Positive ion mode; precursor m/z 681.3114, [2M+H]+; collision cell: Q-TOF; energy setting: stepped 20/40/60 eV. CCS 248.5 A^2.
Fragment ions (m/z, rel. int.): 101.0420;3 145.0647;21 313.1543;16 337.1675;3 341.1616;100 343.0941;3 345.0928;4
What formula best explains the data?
C18H20N4O3
Elucidated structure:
O=C(NC1CC(C(=O)O)CC1n1ccnn1)c1ccc(C2CC2)cc1
